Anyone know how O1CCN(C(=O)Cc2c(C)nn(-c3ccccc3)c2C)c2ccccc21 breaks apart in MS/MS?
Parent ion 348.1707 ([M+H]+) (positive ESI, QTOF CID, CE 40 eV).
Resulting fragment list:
strong (>30%): 185.1080
medium (5-30%): 144.0811 213.1026 348.1710
weak (<5%): 130.0655 136.0761 171.0919 242.1298
